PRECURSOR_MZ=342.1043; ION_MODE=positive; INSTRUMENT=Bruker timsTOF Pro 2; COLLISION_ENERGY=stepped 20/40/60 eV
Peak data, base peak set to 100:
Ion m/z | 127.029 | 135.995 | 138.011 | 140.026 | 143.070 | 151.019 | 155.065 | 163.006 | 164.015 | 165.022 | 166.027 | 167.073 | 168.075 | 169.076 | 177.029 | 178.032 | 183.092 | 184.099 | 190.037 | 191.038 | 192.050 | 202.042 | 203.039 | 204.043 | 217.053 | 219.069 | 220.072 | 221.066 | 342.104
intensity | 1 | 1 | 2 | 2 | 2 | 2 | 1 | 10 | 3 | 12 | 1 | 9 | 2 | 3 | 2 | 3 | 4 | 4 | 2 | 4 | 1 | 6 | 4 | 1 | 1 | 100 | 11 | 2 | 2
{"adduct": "[M+H]+", "candidate_formulas": "C13H14ClF2N7 (+0.9 ppm), C15H20ClN3O2S (+1.6 ppm), C11H19NO11 (+3.6 ppm), C8H20ClF3N5O2P (-7.3 ppm); 80 CHNOPSFCl formulas within 10 ppm", "formula": "C15H20ClN3O2S", "groups": "aniline nitrogen; nitrile; sulfonamide; benzene ring; piperidine; aryl chloride", "smiles": "CCN(C1CCN(c2c(Cl)cccc2C#N)CC1)S(C)(=O)=O"}
